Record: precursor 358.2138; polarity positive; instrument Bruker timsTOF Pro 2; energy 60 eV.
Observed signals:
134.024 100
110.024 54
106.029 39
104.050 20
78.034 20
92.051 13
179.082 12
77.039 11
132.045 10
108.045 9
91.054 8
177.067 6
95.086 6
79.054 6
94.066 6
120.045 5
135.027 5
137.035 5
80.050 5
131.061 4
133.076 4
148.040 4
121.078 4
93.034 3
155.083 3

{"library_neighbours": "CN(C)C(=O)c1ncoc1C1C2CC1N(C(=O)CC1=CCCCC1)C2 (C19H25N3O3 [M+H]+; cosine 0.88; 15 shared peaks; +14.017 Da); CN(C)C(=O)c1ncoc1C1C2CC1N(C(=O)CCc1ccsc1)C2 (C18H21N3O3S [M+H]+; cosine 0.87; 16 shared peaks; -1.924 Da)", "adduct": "[M+H]+", "neutral_mass": "357.2052", "candidate_formulas": "C13H33ClN5O2P (+1.4 ppm), C13H27N9OS (+1.7 ppm), C20H27N3O3 (+3.6 ppm), C17H29ClFN5 (-8.5 ppm), C14H32FN3O4S (-9.0 ppm); 40 CHNOPSFCl formulas within 10 ppm", "formula": "C20H27N3O3", "fragments": "179.082 C9H11N2O2+, 134.024 C7H4NO2+, 110.024 C5H4NO2+, 106.029 C6H4NO+, 104.050 C7H6N+, 92.051 C6H6N+, 78.034 C5H4N+, 77.039 C6H5+", "smiles": "CN(C)C(=O)c1ncoc1C1C2CC1N(C(=O)CC(C1CC1)C1CC1)C2"}
